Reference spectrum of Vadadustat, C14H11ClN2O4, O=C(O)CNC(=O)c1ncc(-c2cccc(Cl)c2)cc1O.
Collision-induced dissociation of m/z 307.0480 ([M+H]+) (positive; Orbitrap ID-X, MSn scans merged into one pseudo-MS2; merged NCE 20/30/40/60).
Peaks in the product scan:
250.026 ... 100.0 | 222.031 ... 93.6 | 149.015 ... 57.4 | 176.026 ... 33.7 | 169.052 ... 27.9 | 261.042 ... 25.9 | 141.057 ... 24.6 | 140.049 ... 20.1
